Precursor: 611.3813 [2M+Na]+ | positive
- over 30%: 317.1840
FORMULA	C16H26N2O3
INSTRUMENT	Bruker timsTOF Pro 2
COLLISION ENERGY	40 eV
CCS	240.8
